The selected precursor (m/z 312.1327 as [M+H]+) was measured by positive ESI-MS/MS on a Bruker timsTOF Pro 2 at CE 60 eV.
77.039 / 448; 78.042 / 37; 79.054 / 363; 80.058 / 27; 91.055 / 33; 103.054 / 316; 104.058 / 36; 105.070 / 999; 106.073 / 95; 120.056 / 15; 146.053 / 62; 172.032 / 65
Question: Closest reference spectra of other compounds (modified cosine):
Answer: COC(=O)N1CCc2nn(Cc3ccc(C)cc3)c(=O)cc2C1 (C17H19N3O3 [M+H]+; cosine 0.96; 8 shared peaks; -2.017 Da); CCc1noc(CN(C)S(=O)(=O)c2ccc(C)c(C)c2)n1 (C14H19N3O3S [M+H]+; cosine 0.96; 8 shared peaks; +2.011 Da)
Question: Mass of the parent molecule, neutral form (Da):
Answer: 311.1245
Question: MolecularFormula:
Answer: C15H16F3N3O
Question: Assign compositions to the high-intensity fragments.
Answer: 172.032 C6H4F2N3O+, 105.070 C8H9+, 103.054 C8H7+, 79.054 C6H7+, 77.039 C6H5+
Question: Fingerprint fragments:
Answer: 91.055 = benzyl/tropylium; 77.039 = phenyl
Question: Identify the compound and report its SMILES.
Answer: CC(CC(=O)Nc1cn(C)nc1C(F)(F)F)c1ccccc1
Question: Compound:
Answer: N-[1-methyl-3-(trifluoromethyl)-1H-pyrazol-4-yl]-3-phenylbutanamide
